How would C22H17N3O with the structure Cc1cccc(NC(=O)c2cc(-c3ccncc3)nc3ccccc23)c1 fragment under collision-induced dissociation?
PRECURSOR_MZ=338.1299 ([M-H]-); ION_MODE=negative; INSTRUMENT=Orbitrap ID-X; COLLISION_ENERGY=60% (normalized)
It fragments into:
103.0295	2
204.0682	63
205.0759	100
223.0867	10
